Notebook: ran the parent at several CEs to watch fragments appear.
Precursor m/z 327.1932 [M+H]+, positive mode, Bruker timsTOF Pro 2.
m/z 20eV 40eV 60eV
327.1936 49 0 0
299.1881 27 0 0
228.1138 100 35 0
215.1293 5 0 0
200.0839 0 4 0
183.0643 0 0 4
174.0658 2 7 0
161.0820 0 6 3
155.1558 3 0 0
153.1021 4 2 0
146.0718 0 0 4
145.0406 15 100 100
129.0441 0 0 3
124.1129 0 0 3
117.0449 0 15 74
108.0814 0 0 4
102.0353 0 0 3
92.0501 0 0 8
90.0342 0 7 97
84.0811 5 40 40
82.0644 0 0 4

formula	C17H22N6O
smiles	O=C(c1ccccc1-n1cnnn1)N1CCCC(N2CCCC2)C1
